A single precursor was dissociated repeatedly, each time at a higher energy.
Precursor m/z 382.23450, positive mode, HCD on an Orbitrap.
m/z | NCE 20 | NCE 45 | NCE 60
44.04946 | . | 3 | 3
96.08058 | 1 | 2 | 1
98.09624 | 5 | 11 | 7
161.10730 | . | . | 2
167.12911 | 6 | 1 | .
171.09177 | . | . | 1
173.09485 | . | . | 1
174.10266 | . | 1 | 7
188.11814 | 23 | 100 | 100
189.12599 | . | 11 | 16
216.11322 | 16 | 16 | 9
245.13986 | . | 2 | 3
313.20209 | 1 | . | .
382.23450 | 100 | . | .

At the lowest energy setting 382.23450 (C20H28N7O+) is the base peak; at the highest, 188.11814 (C11H14N3+) is.
{"adduct": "[M+H]+", "formula": "C20H27N7O", "smiles": "c1cnnn1CC1CCCN(C(=O)Cc2c(C)nc3c(c(C)nn3C)c2C)C1"}
